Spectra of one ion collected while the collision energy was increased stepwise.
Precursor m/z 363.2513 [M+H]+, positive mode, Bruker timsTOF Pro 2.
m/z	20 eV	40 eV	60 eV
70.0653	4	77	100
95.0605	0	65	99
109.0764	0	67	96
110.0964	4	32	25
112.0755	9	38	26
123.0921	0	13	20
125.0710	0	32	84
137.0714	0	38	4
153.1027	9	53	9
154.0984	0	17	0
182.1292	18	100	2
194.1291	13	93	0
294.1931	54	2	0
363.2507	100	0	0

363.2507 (C18H31N6O2+) dominates at low energy and 70.0653 (C4H8N+) at high energy.
- Chemical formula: C18H30N6O2
- Structure, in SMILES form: CN1CCOC(CNC(=O)NCC2CCN2C2CC2)C1c1cnn(C)c1
